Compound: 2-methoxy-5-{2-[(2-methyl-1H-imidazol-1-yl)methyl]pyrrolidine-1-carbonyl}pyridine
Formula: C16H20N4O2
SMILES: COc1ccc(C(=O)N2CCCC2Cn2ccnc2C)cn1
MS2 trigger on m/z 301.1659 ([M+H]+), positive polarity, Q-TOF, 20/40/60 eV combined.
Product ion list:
**Abundant (>30%)** 136.040 [C7H6NO2+], 219.114 [C12H15N2O2+]
**Less abundant (5-30%)** 95.014, 108.045 [C6H6NO+], 301.167 [C16H21N4O2+]
Collision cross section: 172.8
